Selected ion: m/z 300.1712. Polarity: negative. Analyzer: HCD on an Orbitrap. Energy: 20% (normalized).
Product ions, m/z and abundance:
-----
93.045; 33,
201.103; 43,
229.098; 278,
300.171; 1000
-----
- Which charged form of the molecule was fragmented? [M-H]-
- Anyone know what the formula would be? C17H23N3O2
- Suggested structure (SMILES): O=C(Nc1ccncc1)C1CCCCC1C(=O)N1CCCC1
